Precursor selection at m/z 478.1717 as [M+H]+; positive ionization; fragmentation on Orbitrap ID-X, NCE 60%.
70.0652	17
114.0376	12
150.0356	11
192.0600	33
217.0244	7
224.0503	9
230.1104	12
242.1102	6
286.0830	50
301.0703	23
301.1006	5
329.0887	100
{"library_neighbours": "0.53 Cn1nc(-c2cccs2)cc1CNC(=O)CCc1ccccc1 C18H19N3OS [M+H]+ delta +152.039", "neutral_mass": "477.1635", "candidate_formulas": "C19H29ClF5N3OS (+0.9 ppm), C25H24FN5O2S (+2.0 ppm), C15H28F5NO10 (+2.3 ppm); 136 CHNOPSFCl formulas within 5 ppm", "formula": "C25H24FN5O2S", "fragments": "329.0887 C16H14FN4OS+; 70.0652 C4H8N+", "diagnostic_ions": "70.0652 = pyrrolinium (proline/pyrrolidine immonium)", "groups": "amide, benzene ring, pyrrolidine, thiazole, aryl fluoride", "smiles": "O=C(Cn1nc(-c2ccc(F)cc2)c2sc(N3CCCC3)nc2c1=O)NCCc1ccccc1"}
